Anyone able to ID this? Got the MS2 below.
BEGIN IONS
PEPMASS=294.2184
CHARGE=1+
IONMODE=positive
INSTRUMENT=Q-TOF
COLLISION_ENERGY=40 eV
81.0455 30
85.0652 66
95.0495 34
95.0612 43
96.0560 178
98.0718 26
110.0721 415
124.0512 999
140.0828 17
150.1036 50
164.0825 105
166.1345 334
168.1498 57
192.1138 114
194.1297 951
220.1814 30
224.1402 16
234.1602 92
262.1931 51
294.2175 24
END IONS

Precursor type [M+H]+; M(neutral) = 294.2184 - 1.0073 = 293.2111 Da.
9 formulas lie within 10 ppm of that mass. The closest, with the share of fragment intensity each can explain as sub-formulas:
C9H27N9S +0.4 ppm, 68%
C13H28FN3O3 -1.2 ppm, 89%
C16H27N3O2 +2.7 ppm, 100%
C14H32NO3P -2.9 ppm, 99%
C16H27N3O2 (+2.7 ppm, RDBE 5) gives the best fit to the product ions.
Fragments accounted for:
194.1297 C10H16N3O+, loss of C6H12O
192.1138 C10H14N3O+, loss of C6H14O
166.1345 C9H16N3+, loss of C7H12O2
164.0825 C8H10N3O+, loss of C8H18O
124.0512 C5H6N3O+, loss of C11H22O
110.0721 C5H8N3+, loss of C11H20O2
96.0560 C4H6N3+, loss of C12H22O2
Structural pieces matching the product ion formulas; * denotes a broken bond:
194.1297 *C(=O)Nc1cnn(CCC(C)C)c1C
192.1138 *C(=O)Nc1cnn(CCC(C)C)c1C
166.1345 *Nc1cnn(CCC(C)C)c1C
164.0825 *CCn1ncc(NC(=O)C*)c1C
Output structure C(Cn1ncc(NC(=O)CC2(OC)CCC2)c1C)C(C)C, formula C16H27N3O2.
